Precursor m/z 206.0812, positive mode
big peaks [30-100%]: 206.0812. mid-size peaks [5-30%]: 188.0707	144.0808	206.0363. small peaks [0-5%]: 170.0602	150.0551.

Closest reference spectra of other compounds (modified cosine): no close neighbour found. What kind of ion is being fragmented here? [M+H]+. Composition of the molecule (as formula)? C11H11NO3. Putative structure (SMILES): O=C1CCCc2cc(C(=O)O)ccc2N1. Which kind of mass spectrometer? Orbitrap ID-X. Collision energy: NCE 20.
